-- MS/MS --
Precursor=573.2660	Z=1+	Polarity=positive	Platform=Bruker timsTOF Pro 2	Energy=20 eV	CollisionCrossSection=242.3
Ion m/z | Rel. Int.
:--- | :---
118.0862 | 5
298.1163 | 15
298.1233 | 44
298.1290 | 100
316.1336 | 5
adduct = [2M+Na]+
formula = C13H17N5O2
class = Organoheterocyclic compounds > Imidazopyrimidines
smiles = Cc1cn2c(nc3c2c(=O)n(CC(C)C)c(=O)n3C)[nH]1
name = 1,7-dimethyl-3-(2-methylpropyl)-1H,2H,3H,4H,8H-imidazo[1,2-g]purine-2,4-dione
